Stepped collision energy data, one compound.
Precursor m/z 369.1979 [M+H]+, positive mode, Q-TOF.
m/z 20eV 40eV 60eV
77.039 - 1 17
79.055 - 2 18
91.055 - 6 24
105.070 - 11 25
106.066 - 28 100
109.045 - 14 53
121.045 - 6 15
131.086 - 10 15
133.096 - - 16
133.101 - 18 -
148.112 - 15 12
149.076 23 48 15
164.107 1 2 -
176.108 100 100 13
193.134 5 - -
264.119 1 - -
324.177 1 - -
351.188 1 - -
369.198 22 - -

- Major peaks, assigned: 149.076 C10H10F+; 148.112 C10H14N+; 133.101 C10H13+; 131.086 C10H11+; 121.045 C8H6F+; 109.045 C7H6F+; 106.066 C7H8N+; 91.055 C7H7+
- Which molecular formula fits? C22H25FN2O2
- Annotation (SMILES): CC(C)C(=O)Nc1cccc(CNC(=O)C2(c3cccc(F)c3)CCC2)c1
